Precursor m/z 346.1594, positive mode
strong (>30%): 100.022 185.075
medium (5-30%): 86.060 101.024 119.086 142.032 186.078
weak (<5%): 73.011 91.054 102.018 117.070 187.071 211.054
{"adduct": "[M+H]+", "candidate_formulas": "C17H28ClNO2S (-2.3 ppm), C18H23N3O2S (+3.0 ppm), C15H19N7O3 (-8.2 ppm), C11H28N3O5PS (+9.8 ppm); 58 CHNOPSFCl formulas within 10 ppm", "formula": "C18H23N3O2S", "precursor_ion": "C18H24N3O2S+", "smiles": "CCc1ccccc1CNC(=O)N1CCOCC1c1nc(C)cs1", "instrument": "Bruker timsTOF Pro 2", "collision_energy": "stepped 20/40/60 eV", "ccs": "180.4"}
